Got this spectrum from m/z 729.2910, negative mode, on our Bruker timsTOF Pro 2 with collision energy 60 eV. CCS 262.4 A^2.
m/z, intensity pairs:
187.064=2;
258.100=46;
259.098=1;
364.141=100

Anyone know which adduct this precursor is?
[2M-H]-
Which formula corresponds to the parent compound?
C19H19N5O3
Identify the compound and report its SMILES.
COc1ccc(CN2CCC(NC(=O)c3ccc4[nH]nnc4c3)C2=O)cc1
